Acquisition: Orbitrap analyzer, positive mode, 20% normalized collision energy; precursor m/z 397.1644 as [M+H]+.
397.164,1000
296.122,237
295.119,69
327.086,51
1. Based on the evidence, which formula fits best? C23H24O6
2. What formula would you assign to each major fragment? 327.086 C18H15O6+
3. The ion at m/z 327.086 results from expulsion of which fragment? C5H10
4. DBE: 12
5. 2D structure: CCCCCOC(=O)COc1ccc2c(=O)c(-c3ccccc3OC)coc2c1
